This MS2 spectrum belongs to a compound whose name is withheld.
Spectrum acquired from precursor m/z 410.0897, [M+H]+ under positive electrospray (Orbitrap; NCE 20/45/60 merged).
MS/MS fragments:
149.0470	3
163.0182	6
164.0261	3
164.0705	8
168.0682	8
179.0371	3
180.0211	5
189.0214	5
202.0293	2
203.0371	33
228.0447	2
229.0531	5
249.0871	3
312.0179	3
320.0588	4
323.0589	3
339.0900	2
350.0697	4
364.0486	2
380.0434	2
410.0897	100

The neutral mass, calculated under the [M+H]+ assumption, is 410.0897 - 1.0073 = 409.0824 Da.
Accurate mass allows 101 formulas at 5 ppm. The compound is C21H16ClN3O4 (-1.2 ppm, 15 rings plus double bonds).
Fragment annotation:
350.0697 C19H13ClN3O2+, loss of C2H4O2
320.0588 C18H11ClN3O+, loss of C3H6O3
164.0261 C9H7ClN+, loss of C12H10N2O4
Cleaved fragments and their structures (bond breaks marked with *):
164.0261 *c1ccnc2cc(Cl)ccc12
Spectrum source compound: COc1cccc(OC)c1-c1cc(C(=O)O)nn1-c1ccnc2cc(Cl)ccc12, C21H16ClN3O4.
